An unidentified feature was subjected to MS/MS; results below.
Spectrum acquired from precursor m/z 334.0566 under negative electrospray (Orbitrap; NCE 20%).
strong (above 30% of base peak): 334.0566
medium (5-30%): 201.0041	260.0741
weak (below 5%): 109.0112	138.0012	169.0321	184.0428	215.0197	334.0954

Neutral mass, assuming [M-H]-: 334.0566 + 1.0073 = 335.0639 Da.
Candidate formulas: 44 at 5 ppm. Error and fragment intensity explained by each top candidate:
C10H18N5O2PS2 -0.2 ppm, 100%
C9H14FN7O2S2 +1.3 ppm, 100%
C16H17NO3S2 -3.3 ppm, 100%
Parsimony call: C16H17NO3S2 (-3.3 ppm, RDBE 9) beats C10H18N5O2PS2, which covers the fragments equally but needs more heteroatom kinds.
Annotated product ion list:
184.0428 C8H10NO2S-, loss of C8H6OS
169.0321 C8H9O2S-, loss of C8H7NOS
Suggested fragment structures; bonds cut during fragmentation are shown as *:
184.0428 *Nc1cc(C)c(C(=O)OCC)s1
169.0321 *c1cc(C)c(C(=O)OCC)s1
Assigned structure CCOC(=O)c1sc(NC(=O)CSc2ccccc2)cc1C; molecular formula C16H17NO3S2.
